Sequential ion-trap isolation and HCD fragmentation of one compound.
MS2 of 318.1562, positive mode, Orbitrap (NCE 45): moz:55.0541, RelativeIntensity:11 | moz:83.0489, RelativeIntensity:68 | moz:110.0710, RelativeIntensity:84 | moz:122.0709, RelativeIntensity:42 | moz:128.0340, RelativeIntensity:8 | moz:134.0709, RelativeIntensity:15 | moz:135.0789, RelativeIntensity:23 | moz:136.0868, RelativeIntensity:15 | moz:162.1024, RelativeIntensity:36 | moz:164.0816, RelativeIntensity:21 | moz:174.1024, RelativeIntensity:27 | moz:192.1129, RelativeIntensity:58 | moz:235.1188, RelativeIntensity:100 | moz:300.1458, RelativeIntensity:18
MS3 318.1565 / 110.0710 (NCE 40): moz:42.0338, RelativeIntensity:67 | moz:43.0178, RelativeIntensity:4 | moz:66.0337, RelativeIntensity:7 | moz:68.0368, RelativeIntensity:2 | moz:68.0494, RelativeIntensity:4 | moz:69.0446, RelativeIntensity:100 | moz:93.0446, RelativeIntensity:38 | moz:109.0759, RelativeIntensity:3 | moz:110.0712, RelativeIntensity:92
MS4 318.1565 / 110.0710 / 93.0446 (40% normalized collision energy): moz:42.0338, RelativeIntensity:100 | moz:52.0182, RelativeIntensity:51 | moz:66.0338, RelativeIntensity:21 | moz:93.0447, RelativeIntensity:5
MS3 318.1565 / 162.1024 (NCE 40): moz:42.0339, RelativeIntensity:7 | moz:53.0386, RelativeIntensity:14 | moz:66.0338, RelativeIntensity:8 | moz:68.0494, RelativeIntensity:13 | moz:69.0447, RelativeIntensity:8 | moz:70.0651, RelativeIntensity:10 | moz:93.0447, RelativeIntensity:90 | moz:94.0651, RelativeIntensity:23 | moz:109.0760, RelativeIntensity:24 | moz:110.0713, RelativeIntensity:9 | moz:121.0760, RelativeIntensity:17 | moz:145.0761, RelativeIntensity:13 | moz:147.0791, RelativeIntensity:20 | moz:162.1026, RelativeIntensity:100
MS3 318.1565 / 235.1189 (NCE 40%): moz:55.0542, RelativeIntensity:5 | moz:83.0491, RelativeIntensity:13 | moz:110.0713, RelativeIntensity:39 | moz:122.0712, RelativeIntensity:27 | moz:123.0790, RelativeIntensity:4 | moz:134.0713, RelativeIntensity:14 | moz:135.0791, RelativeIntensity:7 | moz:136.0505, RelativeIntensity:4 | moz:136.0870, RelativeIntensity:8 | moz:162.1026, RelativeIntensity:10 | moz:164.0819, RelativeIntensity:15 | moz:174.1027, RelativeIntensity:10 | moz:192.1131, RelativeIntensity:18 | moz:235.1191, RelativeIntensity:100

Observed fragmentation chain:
C15H20N5O3+, minus C10H12N2O3 gives C5H8N3+, minus H3N gives C5H5N2+
C15H20N5O3+, minus C6H8N2O3 gives C9H12N3+
C15H20N5O3+, minus C4H5NO gives C11H15N4O2+
Question: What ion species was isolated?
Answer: [M+H]+
Question: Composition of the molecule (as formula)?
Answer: C15H19N5O3
Question: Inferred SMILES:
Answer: Cc1nccc(NC2COCCC2NC(=O)c2cc(C)on2)n1
